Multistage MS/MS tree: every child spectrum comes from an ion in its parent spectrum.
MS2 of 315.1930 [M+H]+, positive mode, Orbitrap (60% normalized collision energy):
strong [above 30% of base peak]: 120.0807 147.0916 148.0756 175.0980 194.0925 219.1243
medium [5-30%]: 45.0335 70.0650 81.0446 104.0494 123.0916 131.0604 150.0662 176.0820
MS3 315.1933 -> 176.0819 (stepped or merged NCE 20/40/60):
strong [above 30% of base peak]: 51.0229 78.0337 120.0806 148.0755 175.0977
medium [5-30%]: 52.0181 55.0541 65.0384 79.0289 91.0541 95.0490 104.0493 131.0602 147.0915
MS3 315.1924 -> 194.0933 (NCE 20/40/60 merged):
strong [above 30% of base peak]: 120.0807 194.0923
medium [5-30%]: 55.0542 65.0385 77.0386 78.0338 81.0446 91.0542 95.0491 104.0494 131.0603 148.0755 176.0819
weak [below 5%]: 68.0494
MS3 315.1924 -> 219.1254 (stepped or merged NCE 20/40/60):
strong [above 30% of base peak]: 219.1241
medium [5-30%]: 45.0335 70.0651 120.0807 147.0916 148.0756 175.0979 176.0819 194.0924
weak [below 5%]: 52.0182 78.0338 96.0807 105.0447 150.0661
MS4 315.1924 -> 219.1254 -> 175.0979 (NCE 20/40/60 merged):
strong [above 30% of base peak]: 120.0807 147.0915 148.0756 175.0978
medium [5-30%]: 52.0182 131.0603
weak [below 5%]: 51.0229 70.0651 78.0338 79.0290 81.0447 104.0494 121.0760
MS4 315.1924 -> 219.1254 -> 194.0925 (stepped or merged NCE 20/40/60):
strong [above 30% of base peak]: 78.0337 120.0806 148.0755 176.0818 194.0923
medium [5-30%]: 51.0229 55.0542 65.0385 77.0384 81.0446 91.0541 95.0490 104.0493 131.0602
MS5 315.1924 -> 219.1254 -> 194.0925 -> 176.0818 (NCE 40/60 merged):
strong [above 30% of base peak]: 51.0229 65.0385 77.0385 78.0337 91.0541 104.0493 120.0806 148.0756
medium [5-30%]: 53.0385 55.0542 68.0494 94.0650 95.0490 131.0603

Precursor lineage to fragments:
C16H23N6O+ -(C7H13N3)-> C9H10N3O+
C16H23N6O+ -(C5H8N2)-> C11H15N4O+ -(C2H4O)-> C9H11N4+
Formula: C16H22N6O
Smiles: Cc1cc(C)n(CCNC(=O)c2ccc(N3CCCC3)nn2)n1
